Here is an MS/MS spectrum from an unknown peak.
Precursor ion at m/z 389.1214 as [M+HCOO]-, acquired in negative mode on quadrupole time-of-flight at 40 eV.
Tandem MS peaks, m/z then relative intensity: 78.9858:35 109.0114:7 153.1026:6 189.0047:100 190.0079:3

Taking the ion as [M+HCOO]-, the neutral mass is 389.1214 - 44.9982 = 344.1232 Da.
Taking C15H24N2O3S2 from the 76 candidates at 10 ppm (+1.1 ppm error, RDBE 5).
Fragment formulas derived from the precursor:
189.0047 C7H9O2S2-, loss of C9H16N2O3
153.1026 C8H13N2O-, loss of C8H12O4S2
109.0114 C6H5S-, loss of C10H20N2O5S
78.9858 CH3O2S-, loss of C15H22N2O3S
Annotation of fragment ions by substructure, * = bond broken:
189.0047 *c1cc(CS(C)(=O)=O)c(C)s1
153.1026 *C(=O)N1CCCC(C)C1CN
109.0114 *Cc1cc(*)sc1C
78.9858 *S(C)(=O)=O
The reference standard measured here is 1-{1-[4-(methanesulfonylmethyl)-5-methylthiophene-2-carbonyl]-3-methylpiperidin-2-yl}methanamine, C15H24N2O3S2, C1(CN)C(C)CCCN1C(=O)c1cc(CS(C)(=O)=O)c(C)s1.
